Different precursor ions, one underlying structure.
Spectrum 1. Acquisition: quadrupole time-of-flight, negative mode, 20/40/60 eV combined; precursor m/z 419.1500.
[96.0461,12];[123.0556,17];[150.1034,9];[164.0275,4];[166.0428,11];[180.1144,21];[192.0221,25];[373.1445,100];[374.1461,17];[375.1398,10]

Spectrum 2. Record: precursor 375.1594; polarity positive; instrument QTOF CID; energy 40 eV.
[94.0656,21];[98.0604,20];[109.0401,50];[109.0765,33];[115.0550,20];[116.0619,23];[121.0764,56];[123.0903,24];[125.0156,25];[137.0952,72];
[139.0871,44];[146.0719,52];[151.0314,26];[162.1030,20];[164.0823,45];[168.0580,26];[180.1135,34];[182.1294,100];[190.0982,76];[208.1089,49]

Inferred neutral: 374.1518 from 419.1500 as [M+HCOO]-; 374.1521 from 375.1594 as [M+H]+
1. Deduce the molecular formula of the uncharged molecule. C19H23ClN4O2
2. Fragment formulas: from the [M+H]+ precursor, 190.0982 C10H12N3O+; 182.1294 C9H16N3O+; 146.0719 C8H8N3+; 121.0764 C7H9N2+; 109.0401 C5H5N2O+
3. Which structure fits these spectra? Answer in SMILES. Cn1cc(C2(C)CN(C(=O)NC3CC3c3ccc(Cl)cc3)CCO2)cn1
